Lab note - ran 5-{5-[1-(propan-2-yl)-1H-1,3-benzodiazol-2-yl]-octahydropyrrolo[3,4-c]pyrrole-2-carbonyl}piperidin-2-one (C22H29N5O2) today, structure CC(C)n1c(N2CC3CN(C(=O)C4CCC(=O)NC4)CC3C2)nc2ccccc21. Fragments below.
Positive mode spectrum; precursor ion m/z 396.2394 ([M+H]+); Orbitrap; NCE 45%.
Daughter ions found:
>30%: 354.192 [C19H24N5O2+]; 325.166 [C18H21N4O2+]; 229.144 [C13H17N4+]; 396.239 [C22H30N5O2+]
5-30%: 186.091 [C12H12NO+]; 204.101 [C12H14NO2+]; 367.212 [C21H27N4O2+]; 151.075 [C9H11O2+]
